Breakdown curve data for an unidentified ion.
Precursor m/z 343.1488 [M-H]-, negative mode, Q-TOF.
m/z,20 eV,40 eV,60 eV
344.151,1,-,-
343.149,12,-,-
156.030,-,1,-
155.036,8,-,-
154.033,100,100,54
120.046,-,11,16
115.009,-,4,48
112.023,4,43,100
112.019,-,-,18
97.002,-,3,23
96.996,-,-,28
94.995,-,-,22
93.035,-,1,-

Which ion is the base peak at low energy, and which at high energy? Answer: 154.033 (C7H8NOS-) and 112.023 (C5H6NS-), respectively.
{"fragments": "154.033 C7H8NOS-; 112.023 C5H6NS-; 94.995 C5H3S-", "formula": "C19H24N2O2S", "smiles": "CC(=O)NCc1ccc(C(=O)NC(C)C(C)(C)c2ccccc2)s1"}
